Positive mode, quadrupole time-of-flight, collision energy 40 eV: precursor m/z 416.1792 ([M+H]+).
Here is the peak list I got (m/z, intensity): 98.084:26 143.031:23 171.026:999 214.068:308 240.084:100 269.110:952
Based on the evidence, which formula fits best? C22H23F2N3O3. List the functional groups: amide; tertiary amine; benzene ring; piperazine. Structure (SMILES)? N1(C(=O)c2cccc(OC(F)F)c2)CCN(CC(=O)N2CCc3ccccc32)CC1.
